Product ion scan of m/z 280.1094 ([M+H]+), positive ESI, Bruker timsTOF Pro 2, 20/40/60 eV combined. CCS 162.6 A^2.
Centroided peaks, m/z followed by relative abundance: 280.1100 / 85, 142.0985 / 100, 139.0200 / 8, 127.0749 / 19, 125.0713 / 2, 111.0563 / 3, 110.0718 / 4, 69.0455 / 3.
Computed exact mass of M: 279.1019
Which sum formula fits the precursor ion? C13H15FN3O3+
Assign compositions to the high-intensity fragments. 142.0985 C6H12N3O+, 139.0200 C7H4FO2+, 110.0718 C5H8N3+
Which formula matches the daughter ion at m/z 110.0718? C5H8N3+
Empirical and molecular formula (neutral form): C13H14FN3O3
Equivalents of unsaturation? 8
Elucidated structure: COc1c(NC(=O)c2c(O)cccc2F)c(C)nn1C
